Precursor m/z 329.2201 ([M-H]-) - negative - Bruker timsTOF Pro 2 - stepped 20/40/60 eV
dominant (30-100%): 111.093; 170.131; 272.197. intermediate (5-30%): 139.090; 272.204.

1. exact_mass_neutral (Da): 330.2267
2. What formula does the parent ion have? C15H29N4O4-
3. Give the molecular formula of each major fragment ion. 170.131 C8H16N3O-, 139.090 C7H11N2O-, 111.093 C6H11N2-
4. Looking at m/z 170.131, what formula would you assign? C8H16N3O-
5. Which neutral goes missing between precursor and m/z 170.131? C7H13NO3
6. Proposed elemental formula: C15H30N4O4
7. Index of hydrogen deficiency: 3
8. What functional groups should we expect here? methoxy, urea, piperidine
9. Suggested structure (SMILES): CNC(=O)NCC1CCCCN1C(=O)NC(CCOC)COC
